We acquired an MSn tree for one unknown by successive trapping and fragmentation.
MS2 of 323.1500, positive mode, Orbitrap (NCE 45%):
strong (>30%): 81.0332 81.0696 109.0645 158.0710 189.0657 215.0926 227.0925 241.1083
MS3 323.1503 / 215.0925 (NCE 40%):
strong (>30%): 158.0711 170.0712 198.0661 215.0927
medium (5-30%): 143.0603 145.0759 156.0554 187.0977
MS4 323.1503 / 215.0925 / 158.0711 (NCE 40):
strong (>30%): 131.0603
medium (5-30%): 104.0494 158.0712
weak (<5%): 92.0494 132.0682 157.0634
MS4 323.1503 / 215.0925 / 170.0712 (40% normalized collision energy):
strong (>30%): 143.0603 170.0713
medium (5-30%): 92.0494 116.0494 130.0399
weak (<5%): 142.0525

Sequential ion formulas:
C18H19N4O2+, minus C7H8O gives C11H11N4O+, minus C2H3NO gives C9H8N3+
C18H19N4O2+, minus C7H8O gives C11H11N4O+, minus CH3NO gives C10H8N3+
Selected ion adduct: [M+H]+. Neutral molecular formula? C18H18N4O2. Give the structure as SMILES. C1(O)=C(c2nc3ccccc3[nH]2)C(=N)N(C(C)Cc2ccco2)C1. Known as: 4-(1H-benzimidazol-2-yl)-1-[1-(furan-2-yl)propan-2-yl]-5-imino-2,5-dihydro-1H-pyrrol-3-ol.
